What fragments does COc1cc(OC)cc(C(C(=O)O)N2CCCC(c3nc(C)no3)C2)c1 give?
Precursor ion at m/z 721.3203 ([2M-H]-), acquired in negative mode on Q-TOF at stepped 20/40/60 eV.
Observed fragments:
S [30-100%]	151.077, 316.167
M [5-30%]	192.104, 360.157
W [0-5%]	136.053, 137.072, 275.140
